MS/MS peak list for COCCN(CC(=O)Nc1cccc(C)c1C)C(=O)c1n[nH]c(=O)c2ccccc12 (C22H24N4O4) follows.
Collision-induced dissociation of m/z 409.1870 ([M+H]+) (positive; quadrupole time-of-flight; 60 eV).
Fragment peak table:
[88.076,5]  [90.034,22]  [117.045,27]  [130.030,3]  [145.040,100]  [147.054,2]
[173.035,30]  [200.082,3]  [228.077,3]
